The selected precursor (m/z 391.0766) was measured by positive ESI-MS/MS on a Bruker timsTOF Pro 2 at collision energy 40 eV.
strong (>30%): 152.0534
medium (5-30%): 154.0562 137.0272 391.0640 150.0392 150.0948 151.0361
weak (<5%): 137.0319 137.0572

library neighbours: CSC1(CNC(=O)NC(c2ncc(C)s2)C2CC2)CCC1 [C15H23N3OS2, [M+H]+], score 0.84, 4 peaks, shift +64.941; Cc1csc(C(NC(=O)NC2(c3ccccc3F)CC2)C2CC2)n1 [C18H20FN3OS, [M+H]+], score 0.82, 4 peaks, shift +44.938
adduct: [M+Na]+
formula: C16H20N2O4S2
precursor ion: C16H20N2NaO4S2+
fragments: 154.0562 C7H10N2S+; 152.0534 C8H10NS+
groups: methoxy, sulfonamide, benzene ring, thiazole
smiles: COc1cc(OC)cc(S(=O)(=O)NC(c2ncc(C)s2)C2CC2)c1
name: N-[cyclopropyl(5-methyl-1,3-thiazol-2-yl)methyl]-3,5-dimethoxybenzene-1-sulfonamide
